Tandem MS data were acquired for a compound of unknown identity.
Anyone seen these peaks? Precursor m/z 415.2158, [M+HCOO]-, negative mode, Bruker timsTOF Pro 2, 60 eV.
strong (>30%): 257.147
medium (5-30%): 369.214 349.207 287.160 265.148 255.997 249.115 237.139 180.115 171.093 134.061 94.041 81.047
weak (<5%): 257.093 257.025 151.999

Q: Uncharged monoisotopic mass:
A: 370.2180
Q: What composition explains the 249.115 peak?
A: C12H14FN4O-
Q: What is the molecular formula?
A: C18H28F2N4O2
Q: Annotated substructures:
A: amide; tertiary amine; piperidine; imidazole
Q: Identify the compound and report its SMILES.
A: Cn1ccnc1C(NC(=O)C1CCN(CC(F)F)CC1)C1CCOCC1
Q: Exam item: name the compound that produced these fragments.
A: 1-(2,2-difluoroethyl)-N-[(1-methyl-1H-imidazol-2-yl)(oxan-4-yl)methyl]piperidine-4-carboxamide
